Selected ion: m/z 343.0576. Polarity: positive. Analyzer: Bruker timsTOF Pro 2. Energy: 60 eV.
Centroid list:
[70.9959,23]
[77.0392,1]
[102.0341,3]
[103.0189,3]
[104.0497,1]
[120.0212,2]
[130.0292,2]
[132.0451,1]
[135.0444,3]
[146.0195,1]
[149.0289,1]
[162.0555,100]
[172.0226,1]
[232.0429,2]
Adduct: [M+H]+
Candidate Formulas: C17H14N2O2S2 (+1.9 ppm), C8H18Cl2F2N4O2S (+2.2 ppm), C9H15F4O7P (+3.4 ppm), C7H12F5N4O4P (-3.8 ppm), C14H16ClN2O4P (-9.6 ppm); 126 CHNOPSFCl formulas within 10 ppm
Formula: C17H14N2O2S2
Fragments: 135.0444 C8H7O2+
Smiles: COC(=O)c1cccc(-c2nc(CSc3ccccn3)cs2)c1
